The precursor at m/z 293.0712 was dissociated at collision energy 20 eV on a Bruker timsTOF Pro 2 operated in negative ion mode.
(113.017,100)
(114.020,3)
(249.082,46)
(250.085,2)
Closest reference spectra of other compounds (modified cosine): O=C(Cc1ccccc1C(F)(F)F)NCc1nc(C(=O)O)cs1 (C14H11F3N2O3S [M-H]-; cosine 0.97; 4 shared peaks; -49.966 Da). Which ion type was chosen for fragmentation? [M-H]-. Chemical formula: C12H14N4O3S. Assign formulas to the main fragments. 249.082 C11H13N4OS-, 113.017 C4H5N2S-. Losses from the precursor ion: CO2 (carbon dioxide) to 249.082. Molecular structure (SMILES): Cc1cc(C)n(CC(=O)NCc2nc(C(=O)O)cs2)n1.
